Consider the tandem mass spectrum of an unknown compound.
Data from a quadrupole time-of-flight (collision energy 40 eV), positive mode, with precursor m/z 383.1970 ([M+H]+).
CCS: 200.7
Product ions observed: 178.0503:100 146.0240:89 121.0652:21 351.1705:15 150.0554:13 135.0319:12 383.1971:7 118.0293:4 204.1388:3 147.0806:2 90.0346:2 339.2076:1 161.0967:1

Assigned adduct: [M+H]+. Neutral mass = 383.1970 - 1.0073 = 382.1897 Da.
Only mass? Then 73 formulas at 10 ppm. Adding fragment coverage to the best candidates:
C15H26N8O2S -0.6 ppm, 100%
C22H26N2O4 +1.2 ppm, 100%
C19H27FN2O5 -1.8 ppm, 100%
C17H27ClN6O2 +3.5 ppm, 100%
C16H27N6O3P +3.9 ppm, 100%
Candidate C22H26N2O4 preferred (+1.2 ppm, RDBE 11); candidates such as C15H26N8O2S achieve the same coverage only with more heteroatom kinds.
Breaking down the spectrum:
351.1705 C21H23N2O3+, loss of methanol (CH4O)
178.0503 C9H8NO3+, loss of C13H19NO
150.0554 C8H8NO2+, loss of C14H19NO2
146.0240 C8H4NO2+, loss of C14H23NO2
135.0319 C7H5NO2+, loss of C15H22NO2
121.0652 C8H9O+, loss of C14H18N2O3; methoxybenzyl
118.0293 C7H4NO+, loss of C15H23NO3
Pieces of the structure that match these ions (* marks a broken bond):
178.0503 *C(=O)c1cccc(NC(=O)OC)c1
150.0554 *c1cccc(NC(=O)OC)c1
146.0240 *C(=O)Nc1cccc(C(*)=O)c1
135.0319 *OC(=O)Nc1cccc(*)c1
Which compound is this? methyl N-(3-{4-[(4-methoxyphenyl)methyl]piperidine-1-carbonyl}phenyl)carbamate, C22H26N2O4, SMILES c1c(NC(=O)OC)cccc1C(=O)N1CCC(Cc2ccc(OC)cc2)CC1.
